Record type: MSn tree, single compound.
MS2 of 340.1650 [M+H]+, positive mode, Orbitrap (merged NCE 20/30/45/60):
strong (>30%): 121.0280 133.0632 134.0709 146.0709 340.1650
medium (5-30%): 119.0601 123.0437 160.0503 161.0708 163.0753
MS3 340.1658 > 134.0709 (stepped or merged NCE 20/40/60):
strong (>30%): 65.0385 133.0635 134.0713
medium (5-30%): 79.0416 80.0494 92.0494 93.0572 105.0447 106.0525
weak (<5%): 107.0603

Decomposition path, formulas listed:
C19H22N3O3+ -(C12H14O3)-> C7H8N3+
Q: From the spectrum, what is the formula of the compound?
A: C19H21N3O3
Q: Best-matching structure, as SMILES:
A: CCCCOc1cccc(OCC(=O)Nc2nc3ccccc3[nH]2)c1
